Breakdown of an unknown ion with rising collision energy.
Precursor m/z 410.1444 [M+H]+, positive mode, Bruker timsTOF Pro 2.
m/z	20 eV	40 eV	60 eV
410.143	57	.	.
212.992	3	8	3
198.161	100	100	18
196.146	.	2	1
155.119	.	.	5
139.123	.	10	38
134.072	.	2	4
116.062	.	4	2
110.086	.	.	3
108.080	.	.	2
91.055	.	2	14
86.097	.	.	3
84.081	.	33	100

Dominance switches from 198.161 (C10H20N3O+) to 84.081 (C5H10N+) across the collision energy range.
1. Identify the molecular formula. C19H28BrN3O2
2. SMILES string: CN1CCCC(N2CCN(C(C)(CO)c3ccc(Br)cc3)CC2)C1=O
